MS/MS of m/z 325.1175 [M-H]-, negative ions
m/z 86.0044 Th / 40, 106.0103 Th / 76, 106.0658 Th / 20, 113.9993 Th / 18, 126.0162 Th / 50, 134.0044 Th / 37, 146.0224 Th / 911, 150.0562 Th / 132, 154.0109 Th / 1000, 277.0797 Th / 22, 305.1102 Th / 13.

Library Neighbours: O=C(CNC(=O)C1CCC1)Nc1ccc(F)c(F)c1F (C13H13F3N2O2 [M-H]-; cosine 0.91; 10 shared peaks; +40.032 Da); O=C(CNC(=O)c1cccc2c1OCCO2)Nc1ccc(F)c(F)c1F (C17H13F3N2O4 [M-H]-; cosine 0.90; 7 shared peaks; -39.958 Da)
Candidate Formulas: C16H17F3N2O2 (+1.7 ppm), C10H19FN4O7 (+3.1 ppm), C15H19FN2O5 (-9.3 ppm), C15H25Cl2FO2 (+9.9 ppm); 55 CHNOPSFCl formulas within 10 ppm
Formula: C16H17F3N2O2
Rdbe: 8
Smiles: C(C=C)C1(C(=O)NCC(=O)Nc2ccc(F)c(F)c2F)CCC1
Name: 2-{[1-(prop-2-en-1-yl)cyclobutyl]formamido}-N-(2,3,4-trifluorophenyl)acetamide
Instrument: Bruker timsTOF Pro 2
Collision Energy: 40 eV
Ccs: 174.5
